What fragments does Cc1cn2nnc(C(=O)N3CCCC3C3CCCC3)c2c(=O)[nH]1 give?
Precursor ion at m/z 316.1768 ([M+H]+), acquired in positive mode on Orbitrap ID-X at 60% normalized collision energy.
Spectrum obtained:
abundant [above 30% of base peak]: 95.0601, 123.0551, 151.0502
less abundant [5-30%]: 54.0336 [C3H4N+], 56.0492 [C3H6N+], 67.0539 [C5H7+], 70.0648 [C4H8N+], 79.0539 [C6H7+], 81.0444, 93.0696 [C7H9+], 95.0852 [C7H11+], 138.1276 [C9H16N+]
